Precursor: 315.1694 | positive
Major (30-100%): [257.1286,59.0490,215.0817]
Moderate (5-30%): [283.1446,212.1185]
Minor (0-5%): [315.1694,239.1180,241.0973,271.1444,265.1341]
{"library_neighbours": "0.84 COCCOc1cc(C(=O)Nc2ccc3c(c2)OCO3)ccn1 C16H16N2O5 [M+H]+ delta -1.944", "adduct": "[M+H]+", "formula": "C18H22N2O3", "groups": "amide, methoxy, benzene ring, pyridine", "smiles": "COCCOc1cc(C(=O)Nc2ccccc2C(C)C)ccn1", "instrument": "Orbitrap ID-X", "collision_energy": "NCE 30"}
